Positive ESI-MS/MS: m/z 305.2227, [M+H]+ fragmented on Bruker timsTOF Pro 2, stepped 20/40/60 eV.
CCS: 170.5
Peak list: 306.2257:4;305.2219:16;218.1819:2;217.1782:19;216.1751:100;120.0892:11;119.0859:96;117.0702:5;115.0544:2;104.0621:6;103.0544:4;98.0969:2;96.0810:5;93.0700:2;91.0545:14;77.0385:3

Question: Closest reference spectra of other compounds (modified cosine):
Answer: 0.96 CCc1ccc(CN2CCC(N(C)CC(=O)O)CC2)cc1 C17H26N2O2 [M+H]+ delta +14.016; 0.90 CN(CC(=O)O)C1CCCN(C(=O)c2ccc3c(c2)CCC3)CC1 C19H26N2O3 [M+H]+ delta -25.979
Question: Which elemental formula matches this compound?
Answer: C18H28N2O2
Question: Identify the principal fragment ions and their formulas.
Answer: 216.1751 C15H22N+; 119.0859 C9H11+; 91.0545 C7H7+
Question: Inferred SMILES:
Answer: CCc1cccc(CN2CCCC(N(C)CC(=O)O)CC2)c1
